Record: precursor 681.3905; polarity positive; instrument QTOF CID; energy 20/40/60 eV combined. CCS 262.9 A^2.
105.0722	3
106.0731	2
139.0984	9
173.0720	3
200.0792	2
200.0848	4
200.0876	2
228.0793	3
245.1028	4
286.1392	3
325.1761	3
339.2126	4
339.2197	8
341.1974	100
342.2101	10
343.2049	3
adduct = [2M+H]+
formula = C19H24N4O2
groups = amide, benzene ring, piperidine, pyrazole
smiles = CC1CCCC(C)N1C(=O)Cn1cc(C(N)=O)c(-c2ccccc2)n1
